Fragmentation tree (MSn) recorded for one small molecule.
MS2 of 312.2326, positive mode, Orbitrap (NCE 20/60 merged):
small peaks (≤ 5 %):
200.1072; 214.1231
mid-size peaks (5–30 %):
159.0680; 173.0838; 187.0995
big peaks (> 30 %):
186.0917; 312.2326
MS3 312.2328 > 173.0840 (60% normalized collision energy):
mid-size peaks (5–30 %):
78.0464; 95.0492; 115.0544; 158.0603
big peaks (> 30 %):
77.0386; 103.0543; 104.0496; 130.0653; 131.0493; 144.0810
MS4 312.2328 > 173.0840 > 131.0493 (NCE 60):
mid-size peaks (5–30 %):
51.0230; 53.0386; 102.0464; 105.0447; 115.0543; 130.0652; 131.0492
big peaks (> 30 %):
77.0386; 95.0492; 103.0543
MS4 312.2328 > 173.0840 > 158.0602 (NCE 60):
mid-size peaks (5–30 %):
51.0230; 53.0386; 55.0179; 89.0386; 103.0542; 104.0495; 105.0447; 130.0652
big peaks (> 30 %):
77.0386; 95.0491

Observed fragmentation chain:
C21H30NO+ -(C10H19)-> C11H11NO+ -(C2H4N)-> C9H7O+
C21H30NO+ -(C10H19)-> C11H11NO+ -(CH3)-> C10H8NO+
Adduct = [M+H]+
Formula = C21H29NO
Class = Organoheterocyclic compounds > Quinolines and derivatives > Quinolones and derivatives
Name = (Z)-1-Methyl-2-(undec-6-enyl)quinolin-4(1H)-one
Smiles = c1(CCCCCC=CCCCC)cc(=O)c2ccccc2n1C
